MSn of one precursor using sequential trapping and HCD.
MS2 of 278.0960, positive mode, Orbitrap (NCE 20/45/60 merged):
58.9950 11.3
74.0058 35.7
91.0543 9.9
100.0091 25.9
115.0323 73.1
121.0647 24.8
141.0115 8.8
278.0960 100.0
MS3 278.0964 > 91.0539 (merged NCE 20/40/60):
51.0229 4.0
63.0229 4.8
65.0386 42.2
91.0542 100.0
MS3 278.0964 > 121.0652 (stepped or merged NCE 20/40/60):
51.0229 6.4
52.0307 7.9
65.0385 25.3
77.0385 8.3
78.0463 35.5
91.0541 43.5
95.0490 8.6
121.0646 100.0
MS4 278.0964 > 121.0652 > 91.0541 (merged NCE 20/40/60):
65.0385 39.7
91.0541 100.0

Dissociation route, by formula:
C13H16N3O2S+ -(C6H9N3O2S)-> C7H7+
C13H16N3O2S+ -(C5H7N3OS)-> C8H9O+ -(CH2O)-> C7H7+
Ion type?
[M+H]+
Formula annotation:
C13H15N3O2S
Top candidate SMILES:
CNc1ncc(C(=O)NCc2cccc(OC)c2)s1
